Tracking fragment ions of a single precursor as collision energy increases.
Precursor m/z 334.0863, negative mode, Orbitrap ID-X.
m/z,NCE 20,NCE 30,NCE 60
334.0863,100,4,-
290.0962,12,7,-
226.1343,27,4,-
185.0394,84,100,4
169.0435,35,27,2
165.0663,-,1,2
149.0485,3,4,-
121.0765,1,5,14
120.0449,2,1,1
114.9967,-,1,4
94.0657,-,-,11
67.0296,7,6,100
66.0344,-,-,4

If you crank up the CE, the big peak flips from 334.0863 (C15H16N3O4S-) to 67.0296 (C3H3N2-).
ADDUCT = [M-H]-
FRAGMENTS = 290.0962 C14H16N3O2S-, 169.0435 C7H9N2OS-, 121.0765 C7H9N2-, 94.0657 C6H8N-, 67.0296 C3H3N2-
FORMULA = C15H17N3O4S
SMILES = CN(c1ccc(C(=O)O)cc1)S(=O)(=O)c1ccnn1C1CCC1
